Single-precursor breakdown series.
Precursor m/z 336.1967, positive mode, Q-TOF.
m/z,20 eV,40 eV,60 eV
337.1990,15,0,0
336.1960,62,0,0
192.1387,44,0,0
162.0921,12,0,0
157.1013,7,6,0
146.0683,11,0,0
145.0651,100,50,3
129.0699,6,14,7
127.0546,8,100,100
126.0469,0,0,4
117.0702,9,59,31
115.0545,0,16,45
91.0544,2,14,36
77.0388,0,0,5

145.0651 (C10H9O+) dominates at low energy and 127.0546 (C10H7+) at high energy.
Q: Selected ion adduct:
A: [M+H]+
Q: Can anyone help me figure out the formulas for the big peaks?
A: 192.1387 C12H18NO+, 162.0921 C10H12NO+, 145.0651 C10H9O+, 129.0699 C10H9+, 127.0546 C10H7+, 117.0702 C9H9+, 115.0545 C9H7+, 91.0544 C7H7+
Q: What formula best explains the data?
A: C22H25NO2
Q: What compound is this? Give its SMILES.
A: C1C(C(=O)NCC2(c3ccccc3)CCOCC2)C1c1ccccc1
